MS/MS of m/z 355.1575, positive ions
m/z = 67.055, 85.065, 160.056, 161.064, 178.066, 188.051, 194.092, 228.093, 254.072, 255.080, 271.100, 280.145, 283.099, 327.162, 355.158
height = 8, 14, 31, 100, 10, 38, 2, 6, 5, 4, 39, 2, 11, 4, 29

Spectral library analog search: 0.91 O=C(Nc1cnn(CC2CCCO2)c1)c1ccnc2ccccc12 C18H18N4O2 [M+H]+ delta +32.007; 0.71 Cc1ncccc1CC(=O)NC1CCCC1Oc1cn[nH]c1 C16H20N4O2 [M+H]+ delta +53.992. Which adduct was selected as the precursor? [M+H]+. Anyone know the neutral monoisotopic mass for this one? 354.1492. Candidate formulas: C16H20F2N4O3 (-0.3 ppm), C19H19FN4O2 (+2.9 ppm), C14H26O10 (-6.7 ppm), C17H18F4N4 (+9.8 ppm); 66 CHNOPSFCl formulas within 10 ppm. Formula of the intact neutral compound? C19H19FN4O2. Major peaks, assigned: 283.099 C15H12FN4O+; 271.100 C14H12FN4O+; 254.072 C14H9FN3O+; 188.051 C11H7FNO+; 161.064 C10H8FN+; 160.056 C10H7FN+; 85.065 C5H9O+; 67.055 C5H7+. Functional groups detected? amide, benzene ring, pyridine, pyrazole, aryl fluoride. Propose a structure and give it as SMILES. Cc1cc(C(=O)Nc2cnn(CC3CCCO3)c2)c2ccc(F)cc2n1. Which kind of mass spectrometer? Bruker timsTOF Pro 2. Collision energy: 40 eV. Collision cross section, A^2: 178.3.
